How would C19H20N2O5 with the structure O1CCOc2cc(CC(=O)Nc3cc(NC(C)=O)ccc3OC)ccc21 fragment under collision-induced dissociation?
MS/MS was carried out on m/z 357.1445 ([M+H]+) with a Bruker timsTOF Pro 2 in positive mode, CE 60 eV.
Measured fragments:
149.0606 100
123.0447 50
108.0686 46
124.0637 42
77.0387 38
107.0606 33
139.0872 22
121.0651 20
CCS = 183.9
